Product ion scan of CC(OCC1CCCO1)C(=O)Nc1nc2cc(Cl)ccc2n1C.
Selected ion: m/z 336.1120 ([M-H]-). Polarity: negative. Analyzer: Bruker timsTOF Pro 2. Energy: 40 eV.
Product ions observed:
145.064 5
165.010 28
166.018 31
178.018 7
180.034 100
181.018 3
191.997 6
199.075 4
215.070 45
216.034 22
234.044 61
336.113 45
